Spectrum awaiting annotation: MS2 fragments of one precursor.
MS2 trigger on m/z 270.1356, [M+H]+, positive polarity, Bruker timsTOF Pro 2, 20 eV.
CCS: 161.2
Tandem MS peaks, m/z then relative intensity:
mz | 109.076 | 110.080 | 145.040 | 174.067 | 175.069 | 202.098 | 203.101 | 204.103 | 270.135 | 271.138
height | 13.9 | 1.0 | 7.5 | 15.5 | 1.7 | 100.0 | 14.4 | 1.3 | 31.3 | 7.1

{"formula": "C14H15N5O", "smiles": "O=C(NCCCn1cccn1)c1cn2ccccc2n1"}
